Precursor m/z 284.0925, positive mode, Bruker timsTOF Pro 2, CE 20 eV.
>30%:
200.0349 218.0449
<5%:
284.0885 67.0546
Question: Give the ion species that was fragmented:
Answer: [M+H]+
Question: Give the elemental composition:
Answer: C16H13NO4
Question: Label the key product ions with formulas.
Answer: 218.0449 C11H8NO4+; 200.0349 C11H6NO3+
Question: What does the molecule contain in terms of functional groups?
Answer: carboxylic acid, imide, benzene ring
Question: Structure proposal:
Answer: O=C(O)c1cccc(N2C(=O)C3C4C=CC(C4)C3C2=O)c1
Question: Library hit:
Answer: 3-{3,5-dioxo-4-azatricyclo[5.2.1.0,2,6]dec-8-en-4-yl}benzoic acid
